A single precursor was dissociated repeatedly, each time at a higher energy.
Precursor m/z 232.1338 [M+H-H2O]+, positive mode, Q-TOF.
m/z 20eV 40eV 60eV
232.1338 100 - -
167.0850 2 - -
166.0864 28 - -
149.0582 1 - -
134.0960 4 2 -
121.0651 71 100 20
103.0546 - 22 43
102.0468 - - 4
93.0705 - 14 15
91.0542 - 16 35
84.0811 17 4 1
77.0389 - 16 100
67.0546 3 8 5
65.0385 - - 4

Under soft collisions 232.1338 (C14H18NO2+) leads; under hard collisions 77.0389 (C6H5+) leads.
FRAGMENTS	166.0864 C9H12NO2+, 121.0651 C8H9O+, 103.0546 C8H7+, 93.0705 C7H9+, 91.0542 C7H7+, 84.0811 C5H10N+, 77.0389 C6H5+
FORMULA	C14H19NO3
SMILES	c1ccc(C(C)C(=O)NC2CCC(O)C2)cc1O
